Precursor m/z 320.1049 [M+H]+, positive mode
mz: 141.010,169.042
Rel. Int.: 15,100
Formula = C17H18ClNO3
Fragments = 169.042 C9H10ClO+, 141.010 C7H6ClO+
Rdbe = 9
Smiles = CCOc1ccc(CNCc2ccc(C(=O)O)cc2)cc1Cl
Instrument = Orbitrap ID-X
Collision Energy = 15% (normalized)
